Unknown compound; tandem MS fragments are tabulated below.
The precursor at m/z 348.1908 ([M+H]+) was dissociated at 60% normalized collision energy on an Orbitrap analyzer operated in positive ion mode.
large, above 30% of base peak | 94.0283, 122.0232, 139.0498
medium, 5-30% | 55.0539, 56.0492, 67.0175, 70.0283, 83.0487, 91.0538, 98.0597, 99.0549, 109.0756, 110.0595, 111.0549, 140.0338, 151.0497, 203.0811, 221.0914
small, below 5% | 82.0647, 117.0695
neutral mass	347.1845
precursor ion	C18H26N3O4+
fragments	139.0498 C6H7N2O2+; 122.0232 C6H4NO2+; 109.0756 C6H9N2+; 98.0597 C5H8NO+; 94.0283 C5H4NO+
formula	C18H25N3O4
rdbe	8
groups	amide; alcohol; pyridine; piperidine
smiles	NC(=O)C1(O)CCN(C(=O)c2ccnc(OC3CCCCC3)c2)CC1
